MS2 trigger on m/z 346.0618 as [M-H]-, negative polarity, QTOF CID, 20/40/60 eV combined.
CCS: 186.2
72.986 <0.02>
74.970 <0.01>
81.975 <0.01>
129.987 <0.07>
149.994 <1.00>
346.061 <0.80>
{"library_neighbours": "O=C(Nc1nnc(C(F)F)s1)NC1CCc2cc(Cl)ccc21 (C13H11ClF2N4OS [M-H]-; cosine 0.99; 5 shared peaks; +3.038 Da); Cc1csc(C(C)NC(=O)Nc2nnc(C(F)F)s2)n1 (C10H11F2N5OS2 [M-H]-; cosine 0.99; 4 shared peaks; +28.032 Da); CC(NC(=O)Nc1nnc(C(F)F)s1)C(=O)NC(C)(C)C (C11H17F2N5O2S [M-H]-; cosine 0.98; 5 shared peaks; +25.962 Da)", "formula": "C12H15F2N5OS2", "fragments": "149.994 C3H2F2N3S-; 129.987 C3HFN3S-", "groups": "urea, thiazole", "smiles": "CC(C)(C)c1csc(CNC(=O)Nc2nnc(C(F)F)s2)n1"}
